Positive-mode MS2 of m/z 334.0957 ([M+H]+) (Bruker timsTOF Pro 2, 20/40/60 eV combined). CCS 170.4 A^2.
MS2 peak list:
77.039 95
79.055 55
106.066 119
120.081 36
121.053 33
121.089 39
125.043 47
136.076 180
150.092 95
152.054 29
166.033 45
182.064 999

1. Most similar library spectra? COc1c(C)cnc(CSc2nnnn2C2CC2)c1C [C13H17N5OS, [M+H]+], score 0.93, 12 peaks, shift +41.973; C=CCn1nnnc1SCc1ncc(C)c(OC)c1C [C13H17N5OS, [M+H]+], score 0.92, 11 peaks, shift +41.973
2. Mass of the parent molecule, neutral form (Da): 333.0871
3. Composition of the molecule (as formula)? C12H14F3N5OS
4. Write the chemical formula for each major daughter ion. 166.033 C8H8NOS+; 150.092 C9H12NO+; 136.076 C8H10NO+; 120.081 C8H10N+
5. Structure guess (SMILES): COc1c(C)cnc(CSc2nnnn2CC(F)(F)F)c1C
